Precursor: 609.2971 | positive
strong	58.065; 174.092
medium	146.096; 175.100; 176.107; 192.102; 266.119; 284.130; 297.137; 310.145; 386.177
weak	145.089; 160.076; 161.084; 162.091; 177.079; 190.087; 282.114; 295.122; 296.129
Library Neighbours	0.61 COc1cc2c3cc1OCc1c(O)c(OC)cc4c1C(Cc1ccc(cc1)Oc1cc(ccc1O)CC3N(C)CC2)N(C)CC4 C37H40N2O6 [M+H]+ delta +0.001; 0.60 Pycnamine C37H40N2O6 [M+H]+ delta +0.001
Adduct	[M]+
Formula	C37H41N2O6+
Diagnostic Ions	58.065 = dimethyliminium
Class	Organooxygen compounds / Ethers
Smiles	c12c3cc(OC)c(O)c1Oc1ccc(cc1)CC1c4cc(c(OC)cc4CCN1C)Oc1cc(ccc1O)CC2[N+](C)(C)CC3
Name	tubocurarine chloride
Instrument	Orbitrap ID-X
Collision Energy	NCE 60
